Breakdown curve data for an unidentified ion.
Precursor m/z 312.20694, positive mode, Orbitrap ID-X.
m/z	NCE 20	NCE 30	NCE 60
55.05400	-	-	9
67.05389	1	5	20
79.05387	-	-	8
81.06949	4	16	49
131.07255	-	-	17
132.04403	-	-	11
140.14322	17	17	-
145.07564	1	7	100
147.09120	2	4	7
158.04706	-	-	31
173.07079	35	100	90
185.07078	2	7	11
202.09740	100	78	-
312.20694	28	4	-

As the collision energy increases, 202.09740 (C11H12N3O+) gives way to 145.07564 (C9H9N2+) as the dominant ion.
How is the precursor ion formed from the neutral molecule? [M+H]+
Identify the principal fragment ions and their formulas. 202.09740 C11H12N3O+; 185.07078 C11H9N2O+; 173.07079 C10H9N2O+; 158.04706 C9H6N2O+; 145.07564 C9H9N2+; 140.14322 C9H18N+; 131.07255 C9H9N+; 81.06949 C6H9+
Which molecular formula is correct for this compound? C19H25N3O
Output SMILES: Cn1ccc2ccc(NC(=O)N3CC4CCCCCCC43)cc21
